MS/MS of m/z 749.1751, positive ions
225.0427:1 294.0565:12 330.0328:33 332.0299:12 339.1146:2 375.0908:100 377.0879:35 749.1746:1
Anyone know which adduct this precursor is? [2M+H]+
Give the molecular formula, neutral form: C19H16ClFN2O3
Give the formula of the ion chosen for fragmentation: C38H33Cl2F2N4O6+
Which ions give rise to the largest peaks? 375.0908 C19H17ClFN2O3+, 330.0328 C17H10ClFNO3+, 294.0565 C17H9FNO3+
Canonical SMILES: Cc1c(C(=O)Nc2cc(C(=O)N(C)C)ccc2Cl)oc2c(F)cccc12
Name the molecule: N-[2-chloro-5-(dimethylcarbamoyl)phenyl]-7-fluoro-3-methyl-1-benzofuran-2-carboxamide
Instrument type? Bruker timsTOF Pro 2
Which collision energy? stepped 20/40/60 eV
CCS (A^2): 252.2
